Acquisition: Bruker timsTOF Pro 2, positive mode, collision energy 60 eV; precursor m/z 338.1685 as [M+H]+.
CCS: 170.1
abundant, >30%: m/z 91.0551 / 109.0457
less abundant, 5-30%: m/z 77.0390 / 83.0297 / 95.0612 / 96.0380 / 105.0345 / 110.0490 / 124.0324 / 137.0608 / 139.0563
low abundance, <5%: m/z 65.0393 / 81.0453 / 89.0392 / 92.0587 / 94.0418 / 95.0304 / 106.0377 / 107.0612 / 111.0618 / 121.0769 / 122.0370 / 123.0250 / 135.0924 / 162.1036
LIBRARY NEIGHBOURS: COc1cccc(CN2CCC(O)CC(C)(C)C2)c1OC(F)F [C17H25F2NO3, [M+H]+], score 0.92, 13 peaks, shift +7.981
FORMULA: C17H21F2N3O2
GROUPS: methoxy, tertiary amine, benzene ring, piperidine, pyrazole
SMILES: COc1cccc(CN2CCC(c3ccn[nH]3)CC2)c1OC(F)F
